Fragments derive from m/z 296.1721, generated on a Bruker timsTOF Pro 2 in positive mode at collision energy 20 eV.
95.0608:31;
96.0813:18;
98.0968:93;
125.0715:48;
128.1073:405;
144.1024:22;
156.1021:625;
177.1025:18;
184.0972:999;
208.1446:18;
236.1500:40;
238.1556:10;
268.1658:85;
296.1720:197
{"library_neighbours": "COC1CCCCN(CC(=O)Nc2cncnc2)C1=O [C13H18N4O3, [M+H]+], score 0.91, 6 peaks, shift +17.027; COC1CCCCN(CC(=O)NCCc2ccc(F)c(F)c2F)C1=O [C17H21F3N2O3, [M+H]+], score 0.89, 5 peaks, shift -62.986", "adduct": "[M+H]+", "neutral_mass": "295.1644", "candidate_formulas": "C13H21N5O3 (+1.3 ppm), C11H26N3O4P (-4.3 ppm), C11H18FN9 (-7.1 ppm); 12 CHNOPSFCl formulas within 10 ppm", "formula": "C13H21N5O3", "fragments": "184.0972 C9H14NO3+, 156.1021 C8H14NO2+, 128.1073 C7H14NO+", "groups": "amide, lactam, methoxy", "smiles": "COC1CCCCN(CC(=O)NCc2cnnn2C)C1=O", "name": "2-(3-methoxy-2-oxoazepan-1-yl)-N-[(1-methyl-1H-1,2,3-triazol-5-yl)methyl]acetamide"}
